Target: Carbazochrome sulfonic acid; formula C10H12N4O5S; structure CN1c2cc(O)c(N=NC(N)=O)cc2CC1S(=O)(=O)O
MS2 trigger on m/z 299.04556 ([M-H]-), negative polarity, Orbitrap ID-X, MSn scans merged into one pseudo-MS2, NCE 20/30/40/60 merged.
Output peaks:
79.95716	25
80.96491	100
131.03753	33
146.06106	28
174.06721	10
256.03907	49
282.01852	12
299.04483	31
